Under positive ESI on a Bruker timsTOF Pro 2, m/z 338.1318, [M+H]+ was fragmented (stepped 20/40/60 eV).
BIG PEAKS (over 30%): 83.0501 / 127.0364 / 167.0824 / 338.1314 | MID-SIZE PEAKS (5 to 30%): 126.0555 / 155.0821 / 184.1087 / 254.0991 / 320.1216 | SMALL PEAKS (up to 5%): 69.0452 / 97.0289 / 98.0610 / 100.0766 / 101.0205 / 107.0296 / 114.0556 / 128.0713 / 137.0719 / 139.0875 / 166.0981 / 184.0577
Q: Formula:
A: C16H17F2N3O3
Q: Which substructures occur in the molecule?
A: amide, benzene ring, aryl fluoride
Q: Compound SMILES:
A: Cc1noc(C2OCCC2CNC(=O)Cc2cccc(F)c2F)n1
